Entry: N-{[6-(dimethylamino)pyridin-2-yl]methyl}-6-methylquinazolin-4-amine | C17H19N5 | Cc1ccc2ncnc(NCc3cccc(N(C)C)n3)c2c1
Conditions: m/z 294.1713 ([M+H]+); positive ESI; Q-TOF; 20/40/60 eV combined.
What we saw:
MZ,Abund,ion
77.039,5,C6H5+
79.054,3,
80.049,3,C5H6N+
91.042,3,C6H5N+
92.050,4,C6H6N+
93.057,2,C6H7N+
94.065,37,C6H8N+
106.066,31,C7H8N+
120.069,10,C7H8N2+
135.092,36,C8H11N2+
277.144,3,C17H17N4+
294.172,100,C17H20N5+
